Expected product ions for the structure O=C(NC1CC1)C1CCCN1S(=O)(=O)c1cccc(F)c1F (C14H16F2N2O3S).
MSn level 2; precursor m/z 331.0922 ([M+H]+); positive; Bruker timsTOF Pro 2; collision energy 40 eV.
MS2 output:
176.9823;999 (C6H3F2O2S+)
113.0205;511 (C6H3F2+)
246.0397;289 (C10H10F2NO2S+)
141.0268;214
178.9783;54
129.0153;53
132.9926;39
248.0385;22
120.9925;21
